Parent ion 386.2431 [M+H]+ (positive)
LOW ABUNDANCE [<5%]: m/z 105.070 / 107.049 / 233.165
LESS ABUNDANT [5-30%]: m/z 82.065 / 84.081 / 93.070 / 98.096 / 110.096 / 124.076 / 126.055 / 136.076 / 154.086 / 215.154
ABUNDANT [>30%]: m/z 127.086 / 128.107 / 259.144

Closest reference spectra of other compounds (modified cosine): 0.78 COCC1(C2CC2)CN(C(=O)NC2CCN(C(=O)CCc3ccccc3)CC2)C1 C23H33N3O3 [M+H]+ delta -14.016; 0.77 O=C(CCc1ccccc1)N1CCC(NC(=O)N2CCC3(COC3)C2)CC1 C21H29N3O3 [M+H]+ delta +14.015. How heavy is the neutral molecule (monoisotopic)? 385.2365. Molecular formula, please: C22H31N3O3. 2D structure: O=C(CCc1ccccc1)N1CCC(NC(=O)N2CCC3(CCO3)CC2)CC1. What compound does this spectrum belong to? N-[1-(3-phenylpropanoyl)piperidin-4-yl]-1-oxa-7-azaspiro[3.5]nonane-7-carboxamide. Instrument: Orbitrap ID-X. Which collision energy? 30% (normalized).
